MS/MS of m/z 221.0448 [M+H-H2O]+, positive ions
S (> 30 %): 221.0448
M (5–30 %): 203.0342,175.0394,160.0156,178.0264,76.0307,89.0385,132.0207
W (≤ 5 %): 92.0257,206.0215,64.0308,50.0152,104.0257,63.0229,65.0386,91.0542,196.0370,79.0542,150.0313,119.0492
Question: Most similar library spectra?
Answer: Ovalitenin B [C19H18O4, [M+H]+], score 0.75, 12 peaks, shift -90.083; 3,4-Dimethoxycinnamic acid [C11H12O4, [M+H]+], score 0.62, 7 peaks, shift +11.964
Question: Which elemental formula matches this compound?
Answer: C11H10O6
Question: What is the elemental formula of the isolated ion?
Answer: C11H9O5+
Question: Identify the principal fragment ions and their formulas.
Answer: 203.0342 C11H7O4+, 178.0264 C9H6O4+, 175.0394 C10H7O3+, 160.0156 C9H4O3+, 132.0207 C8H4O2+, 92.0257 C6H4O+, 89.0385 C7H5+, 76.0307 C6H4+
Question: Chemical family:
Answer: Benzoic acids and derivatives
Question: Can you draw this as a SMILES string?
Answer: COc1cc2c(c(O)c1C(=O)O)C(=O)OCC2
Question: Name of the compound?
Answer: 8-Hydroxy-6-methoxy-1-oxo-3,4-dihydroisochromene-7-carboxylic acid
Question: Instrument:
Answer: Orbitrap ID-X, MSn scans merged into one pseudo-MS2
Question: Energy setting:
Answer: NCE 20/40/45/60 merged
